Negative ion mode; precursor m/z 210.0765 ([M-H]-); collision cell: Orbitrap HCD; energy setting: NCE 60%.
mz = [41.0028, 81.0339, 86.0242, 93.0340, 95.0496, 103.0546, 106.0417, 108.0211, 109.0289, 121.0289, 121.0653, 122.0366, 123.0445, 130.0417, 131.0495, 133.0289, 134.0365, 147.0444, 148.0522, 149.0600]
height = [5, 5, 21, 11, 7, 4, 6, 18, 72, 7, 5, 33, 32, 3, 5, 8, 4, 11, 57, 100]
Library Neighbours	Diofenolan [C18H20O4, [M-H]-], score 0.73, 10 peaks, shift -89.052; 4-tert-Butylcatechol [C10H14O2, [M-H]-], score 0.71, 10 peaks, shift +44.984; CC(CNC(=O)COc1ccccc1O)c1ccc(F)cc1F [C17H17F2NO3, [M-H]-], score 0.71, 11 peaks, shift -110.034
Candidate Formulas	C8H15F2NOS (-2.2 ppm), C11H14FNS (+3.2 ppm), C10H13NO4 (-3.2 ppm); 4 CHNOPSFCl formulas within 5 ppm
Formula	C10H13NO4
Fragments	149.0600 C9H9O2-, 148.0522 C9H8O2-, 123.0445 C7H7O2-, 122.0366 C7H6O2-, 109.0289 C6H5O2-, 108.0211 C6H4O2-, 93.0340 C6H5O-, 86.0242 C3H4NO2-
Class	Phenylpropanoids and polyketides > Phenylpropanoic acids
Name	methyldopa
Smiles	CC(N)(Cc1ccc(O)c(O)c1)C(=O)O
